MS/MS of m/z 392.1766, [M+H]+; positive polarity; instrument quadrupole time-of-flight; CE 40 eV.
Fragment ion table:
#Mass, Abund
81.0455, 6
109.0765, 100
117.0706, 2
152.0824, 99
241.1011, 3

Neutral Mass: 391.1678
Precursor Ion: C18H26N5O3S+
Formula: C18H25N5O3S
Smiles: CCn1ccnc1CNC(=O)N1CCc2c(cccc2S(=O)(=O)N(C)C)C1
Name: 5-(dimethylsulfamoyl)-N-[(1-ethyl-1H-imidazol-2-yl)methyl]-1,2,3,4-tetrahydroisoquinoline-2-carboxamide
